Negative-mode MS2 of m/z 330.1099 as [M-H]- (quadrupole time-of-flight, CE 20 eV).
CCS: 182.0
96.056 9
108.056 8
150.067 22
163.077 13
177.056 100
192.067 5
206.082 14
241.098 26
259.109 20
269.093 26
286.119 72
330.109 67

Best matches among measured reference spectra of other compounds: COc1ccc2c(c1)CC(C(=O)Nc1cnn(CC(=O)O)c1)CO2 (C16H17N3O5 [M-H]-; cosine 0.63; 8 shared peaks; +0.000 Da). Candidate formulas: C16H23ClFNOS (-0.3 ppm), C16H17N3O5 (+1.1 ppm), C13H18FN3O6 (-2.4 ppm); 59 CHNOPSFCl formulas within 10 ppm. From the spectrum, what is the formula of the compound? C16H17N3O5. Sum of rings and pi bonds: 10. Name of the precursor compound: 2-[4-(7-methoxy-3,4-dihydro-2H-1-benzopyran-3-amido)-1H-pyrazol-1-yl]acetic acid. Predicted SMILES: COc1ccc2c(c1)OCC(C(=O)Nc1cnn(CC(=O)O)c1)C2.
